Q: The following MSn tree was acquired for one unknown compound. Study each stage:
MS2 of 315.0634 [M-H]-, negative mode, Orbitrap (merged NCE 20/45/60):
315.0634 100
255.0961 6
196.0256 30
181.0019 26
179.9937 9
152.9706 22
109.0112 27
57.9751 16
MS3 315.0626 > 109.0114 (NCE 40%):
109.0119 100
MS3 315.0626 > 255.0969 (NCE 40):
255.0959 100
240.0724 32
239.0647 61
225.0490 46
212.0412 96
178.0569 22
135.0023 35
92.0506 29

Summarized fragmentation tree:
C16H15N2OS2- -(COS)-> C15H15N2S-
Question: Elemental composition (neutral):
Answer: C16H16N2OS2
Question: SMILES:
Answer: CC(C)Cc1csc2[nH]c(=S)n(-c3ccccc3)c(=O)c12
Question: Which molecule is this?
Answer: 5-isobutyl-3-phenyl-2-thioxo-2,3-dihydrothieno[2,3-d]pyrimidin-4(1H)-one
